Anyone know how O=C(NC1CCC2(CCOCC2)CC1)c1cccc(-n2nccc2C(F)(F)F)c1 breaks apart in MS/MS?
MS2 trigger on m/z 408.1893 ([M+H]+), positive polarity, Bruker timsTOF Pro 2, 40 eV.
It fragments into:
79.0554:35 81.0710:30[C6H9+] 93.0710:59 107.0864:53 109.1020:123[C8H13+] 135.1177:38 168.0564:23 173.0522:35 193.0580:95 196.0514:999 213.0645:104[C10H8F3N2+] 216.0573:192[C11H7FN3O+] 219.0368:49[C11H5F2N2O+] 236.0638:156 239.0433:107[C11H6F3N2O+] 256.0697:453[C11H9F3N3O+] 408.1898:22[C21H25F3N3O2+]
Collision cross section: 201.7
